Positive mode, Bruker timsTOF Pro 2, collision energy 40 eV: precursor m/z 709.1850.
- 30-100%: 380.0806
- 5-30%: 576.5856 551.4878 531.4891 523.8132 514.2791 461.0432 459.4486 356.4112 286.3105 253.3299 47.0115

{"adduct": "[2M+Na]+", "neutral_mass": "343.0991", "formula": "C17H17N3O3S", "rdbe": "11", "smiles": "CC(CC#N)N(C)C(=O)Cc1csc(-c2ccc3c(c2)OCO3)n1"}
